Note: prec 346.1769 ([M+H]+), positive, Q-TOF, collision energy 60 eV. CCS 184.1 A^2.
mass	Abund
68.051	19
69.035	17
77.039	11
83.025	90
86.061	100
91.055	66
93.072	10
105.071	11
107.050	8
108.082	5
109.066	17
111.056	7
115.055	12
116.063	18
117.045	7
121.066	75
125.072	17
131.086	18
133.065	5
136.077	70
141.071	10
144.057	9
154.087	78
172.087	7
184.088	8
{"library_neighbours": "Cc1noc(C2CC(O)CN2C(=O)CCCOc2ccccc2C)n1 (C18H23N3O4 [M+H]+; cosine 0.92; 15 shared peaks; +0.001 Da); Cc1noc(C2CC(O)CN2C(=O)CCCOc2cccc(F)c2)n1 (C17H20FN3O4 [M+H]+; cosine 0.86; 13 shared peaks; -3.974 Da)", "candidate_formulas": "C13H26F3N3O2S (-0.5 ppm), C18H23N3O4 (+2.2 ppm), C15H30ClF2NOS (-2.5 ppm), C15H27N3O4S (-7.5 ppm); 47 CHNOPSFCl formulas within 10 ppm", "formula": "C18H23N3O4", "precursor_ion": "C18H24N3O4+", "fragments": "154.087 C8H12NO2+; 136.077 C8H10NO+; 121.066 C8H9O+; 116.063 C9H8+; 91.055 C7H7+; 86.061 C4H8NO+; 83.025 C3H3N2O+; 68.051 C4H6N+", "smiles": "Cc1cccc(OCCCC(=O)N2CC(O)CC2c2nc(C)no2)c1"}
